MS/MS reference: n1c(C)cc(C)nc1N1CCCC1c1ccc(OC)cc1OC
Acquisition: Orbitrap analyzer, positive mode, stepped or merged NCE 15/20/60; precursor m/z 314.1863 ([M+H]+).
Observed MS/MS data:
176.118: 100 | 161.095: 8 | 185.060: 7 | 125.071: 7 | 174.103: 5
175.075: 4 | 147.092: 2 | 159.092: 2
